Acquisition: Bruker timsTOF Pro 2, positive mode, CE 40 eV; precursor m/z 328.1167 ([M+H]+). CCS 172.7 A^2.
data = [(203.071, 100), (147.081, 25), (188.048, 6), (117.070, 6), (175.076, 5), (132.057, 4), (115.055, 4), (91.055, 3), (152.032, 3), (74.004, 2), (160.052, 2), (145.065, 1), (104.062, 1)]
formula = C16H16F3NO3
smiles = COc1cc(C)cc2c(C)c(C(=O)N3CC(C(F)(F)F)C3)oc12
name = 1-(7-methoxy-3,5-dimethyl-1-benzofuran-2-carbonyl)-3-(trifluoromethyl)azetidine
